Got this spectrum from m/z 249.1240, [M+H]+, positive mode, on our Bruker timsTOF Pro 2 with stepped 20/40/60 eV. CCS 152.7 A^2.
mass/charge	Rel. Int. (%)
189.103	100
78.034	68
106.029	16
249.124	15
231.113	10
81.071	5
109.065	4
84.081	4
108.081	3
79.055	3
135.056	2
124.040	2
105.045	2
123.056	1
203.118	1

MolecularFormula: C13H16N2O3. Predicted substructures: carboxylic acid, amide, pyridine, piperidine. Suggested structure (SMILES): O=C(O)CC1CCCCN1C(=O)c1ccccn1.
